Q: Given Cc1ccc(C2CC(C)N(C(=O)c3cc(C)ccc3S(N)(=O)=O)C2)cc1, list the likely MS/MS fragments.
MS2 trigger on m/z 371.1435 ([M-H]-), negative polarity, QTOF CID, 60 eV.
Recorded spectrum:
m/z,relative abundance,label
79.9811,1.00,H2NO2S-
169.0200,0.50,C7H7NO2S-
78.9733,0.49,HNO2S-
77.9653,0.35,NO2S-
132.0815,0.22,C9H10N-
130.0660,0.19,C9H8N-
106.0418,0.15,
148.0770,0.12,C9H10NO-
310.1281,0.10,C19H20NOS-
131.0617,0.06,
105.0581,0.06,C7H7N-
61.9698,0.06,NOS-
